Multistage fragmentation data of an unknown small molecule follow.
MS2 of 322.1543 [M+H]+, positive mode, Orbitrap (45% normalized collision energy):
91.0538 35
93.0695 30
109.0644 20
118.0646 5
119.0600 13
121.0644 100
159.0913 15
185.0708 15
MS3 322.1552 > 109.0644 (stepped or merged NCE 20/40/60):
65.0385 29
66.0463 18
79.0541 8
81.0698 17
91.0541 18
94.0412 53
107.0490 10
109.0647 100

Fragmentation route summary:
C19H20N3O2+ -(C12H11N3O)-> C7H9O+
{"formula": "C19H19N3O2", "smiles": "COc1ccccc1CNC(=O)c1cc(C)nn1-c1ccccc1"}
